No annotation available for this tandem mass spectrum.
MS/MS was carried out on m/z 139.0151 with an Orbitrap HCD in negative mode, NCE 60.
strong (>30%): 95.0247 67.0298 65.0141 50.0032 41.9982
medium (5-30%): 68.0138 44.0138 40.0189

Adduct [M-H]- -> M = 139.0151 + 1.0073 = 140.0224 Da
Candidate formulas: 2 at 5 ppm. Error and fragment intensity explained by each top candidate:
C5H4N2O3 +1.3 ppm, 100%
C3H6F2N2S +2.9 ppm, 29%
m/z 41.9982 is explained by C5H4N2O3 as CNO-; no subformula of C3H6F2N2S matches it.
The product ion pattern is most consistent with C5H4N2O3 (mass error +1.3 ppm, RDBE 5).
Going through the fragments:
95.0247 C4H3N2O-, loss of carbon dioxide (CO2)
67.0298 C3H3N2-, loss of C2O3
65.0141 C3HN2-, loss of C2H2O3
41.9982 CNO-, loss of C4H3NO2; cyanate
Best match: n1cc(=O)[nH]cc1C(=O)O [C5H4N2O3]
